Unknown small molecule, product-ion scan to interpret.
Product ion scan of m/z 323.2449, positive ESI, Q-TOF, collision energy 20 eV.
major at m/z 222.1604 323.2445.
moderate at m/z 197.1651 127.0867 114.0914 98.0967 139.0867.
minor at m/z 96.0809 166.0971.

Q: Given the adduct [M+H]+, what is the neutral mass? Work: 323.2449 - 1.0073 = 322.2376 Da.
Against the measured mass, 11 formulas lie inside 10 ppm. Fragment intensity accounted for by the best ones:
C14H31FN4O3 -1.2 ppm, 11%
C17H30N4O2 +2.3 ppm, 99%
C15H35N2O3P -2.8 ppm, 11%
C12H31ClN8 +5.0 ppm, 72%
C10H27FN10O +7.1 ppm, 89%
best_formula=C17H30N4O2 ppm_error=+2.3 rdbe=5
So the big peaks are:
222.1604 C12H20N3O+, loss of C5H11NO
197.1651 C11H21N2O+, loss of C6H10N2O
127.0867 C6H11N2O+, loss of C11H20N2O
114.0914 C6H12NO+, loss of C11H19N3O
98.0967 C6H12N+, loss of C11H19N3O2
Annotated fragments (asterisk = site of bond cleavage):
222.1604 *CC1CCCN1Cc1nc(CC(C)C)no1
197.1651 *CN1CCCC1CN1CCCC1CO
127.0867 *c1nc(CC(C)C)no1
114.0914 *CN1CCCC1CO
Assigned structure CC(C)Cc1noc(CN2CCCC2CN2CCCC2CO)n1; molecular formula C17H30N4O2.
